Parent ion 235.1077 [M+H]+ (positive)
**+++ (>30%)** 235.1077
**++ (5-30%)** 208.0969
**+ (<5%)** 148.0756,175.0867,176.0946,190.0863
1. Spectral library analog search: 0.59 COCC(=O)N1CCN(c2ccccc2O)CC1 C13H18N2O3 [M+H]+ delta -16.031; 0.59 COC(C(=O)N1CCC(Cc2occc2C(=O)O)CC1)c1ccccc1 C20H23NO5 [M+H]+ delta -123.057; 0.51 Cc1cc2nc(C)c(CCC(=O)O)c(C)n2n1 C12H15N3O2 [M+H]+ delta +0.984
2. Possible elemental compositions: C12H14N2O3 (-0.1 ppm), C6H15N6O2P (+4.3 ppm), C9H15FN2O4 (-5.0 ppm); 5 CHNOPSFCl formulas within 5 ppm
3. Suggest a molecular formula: C12H14N2O3
4. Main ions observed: 175.0867 C10H11N2O+
5. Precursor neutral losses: C2H4O2 (acetic acid) to 175.0867
6. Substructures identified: carboxylic acid, pyridine
7. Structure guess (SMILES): Cc1nc2onc(C)c2c(C)c1CCC(=O)O
8. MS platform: Orbitrap ID-X
9. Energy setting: 20% (normalized)
